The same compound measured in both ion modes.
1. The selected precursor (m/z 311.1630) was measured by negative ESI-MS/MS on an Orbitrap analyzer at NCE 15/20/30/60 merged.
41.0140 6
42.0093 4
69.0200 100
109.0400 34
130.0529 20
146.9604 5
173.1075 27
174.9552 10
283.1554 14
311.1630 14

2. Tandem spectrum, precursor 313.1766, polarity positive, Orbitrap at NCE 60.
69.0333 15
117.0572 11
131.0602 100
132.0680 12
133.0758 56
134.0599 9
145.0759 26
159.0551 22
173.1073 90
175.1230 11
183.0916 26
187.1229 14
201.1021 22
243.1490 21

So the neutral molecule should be 312.1703 from 311.1630 as [M-H]-, 312.1693 from 313.1766 as [M+H]+.
- Candidate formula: C16H20N6O
- Fragment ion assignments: from the [M-H]- precursor, 173.1075 C11H13N2-, 130.0529 C8H6N2-, 69.0200 CHN4-
- What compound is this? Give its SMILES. CC(C)n1ccc2c(NC(=O)CCCn3cnnn3)cccc21
